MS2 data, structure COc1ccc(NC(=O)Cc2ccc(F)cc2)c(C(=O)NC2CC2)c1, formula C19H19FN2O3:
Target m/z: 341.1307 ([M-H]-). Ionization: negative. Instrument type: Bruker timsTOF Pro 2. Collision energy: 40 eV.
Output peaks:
high (30-100%): 161.0356 [C8H5N2O2-]; 190.0747 [C10H10N2O2-]
mid (5-30%): 107.0378; 118.0295 [C7H4NO-]; 135.0246 [C8H4FO-]; 174.0571; 189.0670 [C10H9N2O2-]; 205.0982 [C11H13N2O2-]
low (0-5%): 216.0544 [C11H8N2O3-]; 217.0614 [C11H9N2O3-]
